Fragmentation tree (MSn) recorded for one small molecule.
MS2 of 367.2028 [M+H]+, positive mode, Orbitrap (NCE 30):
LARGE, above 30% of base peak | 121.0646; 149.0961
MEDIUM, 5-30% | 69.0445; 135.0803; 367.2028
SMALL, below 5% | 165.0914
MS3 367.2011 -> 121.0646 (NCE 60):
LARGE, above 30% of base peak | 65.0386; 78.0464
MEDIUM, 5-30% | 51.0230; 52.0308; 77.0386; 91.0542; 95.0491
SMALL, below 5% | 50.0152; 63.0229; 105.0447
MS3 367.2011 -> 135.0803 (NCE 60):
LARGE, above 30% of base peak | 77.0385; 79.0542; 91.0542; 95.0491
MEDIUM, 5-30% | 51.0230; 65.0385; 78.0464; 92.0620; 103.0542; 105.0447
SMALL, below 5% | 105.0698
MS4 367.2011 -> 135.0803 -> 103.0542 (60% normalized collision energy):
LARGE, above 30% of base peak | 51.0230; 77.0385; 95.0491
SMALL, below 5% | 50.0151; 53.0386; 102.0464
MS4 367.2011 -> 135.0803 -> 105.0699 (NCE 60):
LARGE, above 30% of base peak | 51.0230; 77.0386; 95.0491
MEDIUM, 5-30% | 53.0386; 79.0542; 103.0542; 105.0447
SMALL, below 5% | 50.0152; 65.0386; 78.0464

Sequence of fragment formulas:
C22H27N2O3+ -(C14H18N2O2)-> C8H9O+
C22H27N2O3+ -(C13H16N2O2)-> C9H11O+ -(CH4O)-> C8H7+
C22H27N2O3+ -(C13H16N2O2)-> C9H11O+ -(CH2O)-> C8H9+
Formula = C22H26N2O3
Smiles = COc1ccc(CCCOC(Cn2ccnc2)c2ccc(OC)cc2)cc1
